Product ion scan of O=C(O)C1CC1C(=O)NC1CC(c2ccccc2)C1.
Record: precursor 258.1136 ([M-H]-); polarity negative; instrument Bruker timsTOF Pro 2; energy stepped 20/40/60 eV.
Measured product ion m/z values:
idx,mz,Abundance,ion
1,83.049,27.2,C5H7O-
2,84.045,3.6,C4H6NO-
3,110.061,100.0,C6H8NO-
4,214.124,59.0,C14H16NO-
5,258.113,65.2,C15H16NO3-
